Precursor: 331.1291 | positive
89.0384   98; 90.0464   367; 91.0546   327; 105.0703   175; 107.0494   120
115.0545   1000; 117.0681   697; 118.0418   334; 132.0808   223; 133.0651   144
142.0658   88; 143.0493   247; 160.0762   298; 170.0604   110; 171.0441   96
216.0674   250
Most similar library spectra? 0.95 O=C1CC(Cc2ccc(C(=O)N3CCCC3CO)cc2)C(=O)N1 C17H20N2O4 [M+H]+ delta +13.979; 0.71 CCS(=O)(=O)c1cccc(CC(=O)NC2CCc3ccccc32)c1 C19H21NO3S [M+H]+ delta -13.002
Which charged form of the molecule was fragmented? [M+H]+
Anyone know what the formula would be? C17H18N2O5
Which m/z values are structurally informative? 91.0546 = benzyl/tropylium
Structure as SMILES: O=C1CC(Cc2ccc(C(=O)N3CCCC3C(=O)O)cc2)C(=O)N1
Instrument: Bruker timsTOF Pro 2
Which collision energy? 60 eV
CCS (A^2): 168.1
